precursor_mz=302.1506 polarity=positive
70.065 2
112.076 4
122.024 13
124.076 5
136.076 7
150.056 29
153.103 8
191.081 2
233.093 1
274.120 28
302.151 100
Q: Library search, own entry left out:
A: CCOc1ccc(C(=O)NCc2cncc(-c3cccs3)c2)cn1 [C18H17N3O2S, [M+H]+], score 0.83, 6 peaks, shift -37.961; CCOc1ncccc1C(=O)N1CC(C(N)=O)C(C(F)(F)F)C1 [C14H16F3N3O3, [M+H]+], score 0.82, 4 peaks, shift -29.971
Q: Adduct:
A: [M+H]+
Q: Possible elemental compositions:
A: C11H22F3N3OS (-0.8 ppm), C16H19N3O3 (+2.3 ppm), C13H23ClF3NO (+4.3 ppm), C13H23N3O3S (-8.9 ppm); 30 CHNOPSFCl formulas within 10 ppm
Q: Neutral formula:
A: C16H19N3O3
Q: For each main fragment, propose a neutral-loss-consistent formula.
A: 274.120 C14H16N3O3+; 153.103 C8H13N2O+; 150.056 C8H8NO2+; 136.076 C8H10NO+; 122.024 C6H4NO2+
Q: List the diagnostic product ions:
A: 70.065 = pyrrolinium (proline/pyrrolidine immonium)
Q: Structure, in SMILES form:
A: CCOc1ccc(C(=O)N2CCCC2c2cc(C)no2)cn1
Q: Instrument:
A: Bruker timsTOF Pro 2
Q: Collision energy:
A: 20 eV
Q: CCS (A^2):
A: 169.9
